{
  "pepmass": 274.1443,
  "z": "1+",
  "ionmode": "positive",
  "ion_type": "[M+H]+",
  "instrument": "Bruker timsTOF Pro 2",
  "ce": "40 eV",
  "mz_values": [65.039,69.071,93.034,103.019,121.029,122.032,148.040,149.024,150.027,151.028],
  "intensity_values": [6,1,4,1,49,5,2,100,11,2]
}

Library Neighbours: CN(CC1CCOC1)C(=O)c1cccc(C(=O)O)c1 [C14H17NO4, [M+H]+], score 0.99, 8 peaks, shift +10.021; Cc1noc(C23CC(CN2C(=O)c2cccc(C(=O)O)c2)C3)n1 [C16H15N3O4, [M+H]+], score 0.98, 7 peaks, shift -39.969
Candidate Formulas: C11H22F3NOS (-1.5 ppm), C16H19NO3 (+1.9 ppm), C13H20FNO4 (-2.2 ppm), C11H20ClN5O (+5.1 ppm), C10H20N5O2P (+5.7 ppm); 13 CHNOPSFCl formulas within 10 ppm
Formula: C16H19NO3
Fragments: 149.024 C8H5O3+, 121.029 C7H5O2+, 93.034 C6H5O+, 65.039 C5H5+
Groups: carboxylic acid; amide; benzene ring
Smiles: C=CCN(C(=O)c1cccc(C(=O)O)c1)C1CCCC1
